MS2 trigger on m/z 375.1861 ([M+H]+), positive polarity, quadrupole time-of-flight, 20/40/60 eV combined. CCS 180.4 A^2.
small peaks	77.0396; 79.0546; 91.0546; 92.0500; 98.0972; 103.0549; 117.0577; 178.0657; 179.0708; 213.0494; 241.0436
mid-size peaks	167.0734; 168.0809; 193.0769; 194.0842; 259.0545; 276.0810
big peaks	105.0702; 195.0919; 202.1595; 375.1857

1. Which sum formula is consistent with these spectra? C19H26N4O2S
2. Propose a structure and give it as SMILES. c1cccc(CN2CCCC(C)C2)c1CNc1ncccc1S(N)(=O)=O
